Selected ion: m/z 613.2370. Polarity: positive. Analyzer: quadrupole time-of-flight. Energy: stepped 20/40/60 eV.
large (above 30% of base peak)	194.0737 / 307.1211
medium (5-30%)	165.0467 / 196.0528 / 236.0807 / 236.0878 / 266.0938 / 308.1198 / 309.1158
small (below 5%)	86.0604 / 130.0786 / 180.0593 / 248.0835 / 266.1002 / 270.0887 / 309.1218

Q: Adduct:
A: [2M+H]+
Q: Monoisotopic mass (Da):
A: 306.1135
Q: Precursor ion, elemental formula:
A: C32H39Cl2N4O4+
Q: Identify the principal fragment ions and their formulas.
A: 307.1211 C16H20ClN2O2+; 196.0528 C10H11ClNO+; 194.0737 C11H13ClN+; 165.0467 C10H10Cl+; 86.0604 C4H8NO+
Q: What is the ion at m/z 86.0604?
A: C4H8NO+
Q: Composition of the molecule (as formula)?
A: C16H19ClN2O2
Q: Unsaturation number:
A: 8
Q: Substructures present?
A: amide; benzene ring; pyrrolidine; aryl chloride
Q: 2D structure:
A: CC(=O)N1CC(C(=O)N2CCCC2c2ccccc2Cl)C1
